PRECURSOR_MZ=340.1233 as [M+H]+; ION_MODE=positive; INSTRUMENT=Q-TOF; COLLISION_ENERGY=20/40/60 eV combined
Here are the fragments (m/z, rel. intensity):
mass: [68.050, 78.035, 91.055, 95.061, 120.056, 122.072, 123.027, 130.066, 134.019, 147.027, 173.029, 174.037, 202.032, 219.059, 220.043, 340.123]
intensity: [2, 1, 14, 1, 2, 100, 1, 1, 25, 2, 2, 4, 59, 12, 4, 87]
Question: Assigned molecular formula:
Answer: C17H17N5OS
Question: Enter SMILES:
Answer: O=C(NC1CCCn2ncnc21)c1csc(Cc2ccccc2)n1
